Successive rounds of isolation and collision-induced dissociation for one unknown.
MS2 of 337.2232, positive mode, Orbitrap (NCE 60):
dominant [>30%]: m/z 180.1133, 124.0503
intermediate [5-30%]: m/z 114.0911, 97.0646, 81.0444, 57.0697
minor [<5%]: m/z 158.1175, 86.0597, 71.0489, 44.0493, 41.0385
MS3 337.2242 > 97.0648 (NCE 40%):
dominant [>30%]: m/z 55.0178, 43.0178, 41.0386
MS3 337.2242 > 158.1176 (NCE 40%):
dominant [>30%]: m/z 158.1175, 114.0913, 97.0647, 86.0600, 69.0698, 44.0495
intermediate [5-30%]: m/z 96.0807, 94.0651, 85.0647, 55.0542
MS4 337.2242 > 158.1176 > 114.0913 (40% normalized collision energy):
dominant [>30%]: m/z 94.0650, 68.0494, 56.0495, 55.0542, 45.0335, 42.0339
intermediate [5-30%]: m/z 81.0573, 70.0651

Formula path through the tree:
C17H29N4O3+ -(C11H20N4O2)-> C6H9O+
C17H29N4O3+ -(C9H13N3O)-> C8H16NO2+ -(C2H4O)-> C6H12NO+
Which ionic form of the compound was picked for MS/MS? [M+H]+. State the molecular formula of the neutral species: C17H28N4O3. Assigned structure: n1(CCCC)ncc(NC(=O)N2CCOCC2C2CCCO2)c1C.
